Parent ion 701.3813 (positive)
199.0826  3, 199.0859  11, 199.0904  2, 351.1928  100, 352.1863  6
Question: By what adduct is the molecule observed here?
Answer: [2M+H]+
Question: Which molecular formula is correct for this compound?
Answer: C19H22N6O
Question: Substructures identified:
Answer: amide, benzene ring, pyrazole
Question: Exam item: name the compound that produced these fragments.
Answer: 4-methyl-3-(1-methyl-1H-pyrazol-4-yl)-N-{2-methyl-5H,6H,7H,8H-[1,2,4]triazolo[1,5-a]pyridin-8-yl}benzamide
Question: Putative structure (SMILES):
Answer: Cc1nc2n(n1)CCCC2NC(=O)c1ccc(C)c(-c2cnn(C)c2)c1
Question: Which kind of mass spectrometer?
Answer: Bruker timsTOF Pro 2
Question: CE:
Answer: 40 eV
Question: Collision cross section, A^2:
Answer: 254.0
